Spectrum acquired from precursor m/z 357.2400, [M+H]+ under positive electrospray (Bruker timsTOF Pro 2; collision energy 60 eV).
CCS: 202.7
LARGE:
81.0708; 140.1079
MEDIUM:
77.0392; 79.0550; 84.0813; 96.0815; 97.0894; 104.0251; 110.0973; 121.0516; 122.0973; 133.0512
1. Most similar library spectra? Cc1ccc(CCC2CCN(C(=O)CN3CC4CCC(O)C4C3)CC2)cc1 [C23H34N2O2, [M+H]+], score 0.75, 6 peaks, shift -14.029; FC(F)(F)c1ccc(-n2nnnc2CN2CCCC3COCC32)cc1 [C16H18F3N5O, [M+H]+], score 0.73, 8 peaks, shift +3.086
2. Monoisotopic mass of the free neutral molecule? 356.2325
3. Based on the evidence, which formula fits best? C19H28N6O
4. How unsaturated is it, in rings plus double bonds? 9
5. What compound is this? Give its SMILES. N(C(=O)CCC1CCCN1C)C1CC(Nc2cnc(C#N)cn2)C1(C)C
